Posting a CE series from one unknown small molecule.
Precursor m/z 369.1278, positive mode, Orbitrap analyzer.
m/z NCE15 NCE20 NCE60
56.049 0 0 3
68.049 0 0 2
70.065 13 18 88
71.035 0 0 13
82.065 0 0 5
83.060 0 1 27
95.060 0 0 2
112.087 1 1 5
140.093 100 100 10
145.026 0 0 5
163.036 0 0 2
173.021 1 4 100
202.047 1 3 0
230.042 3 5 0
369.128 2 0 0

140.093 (C5H10N5+) rules the low-energy spectrum, and 173.021 (C8H4F3O+) rules the high-energy one.
Adduct	[M+H]+
Fragments	173.021 C8H4F3O+, 140.093 C5H10N5+, 83.060 C4H7N2+, 71.035 CH3N4+, 70.065 C4H8N+
Formula	C15H15F3N6O2
Smiles	O=C(NCC(=O)N1CCCC1c1nn[nH]n1)c1ccc(C(F)(F)F)cc1
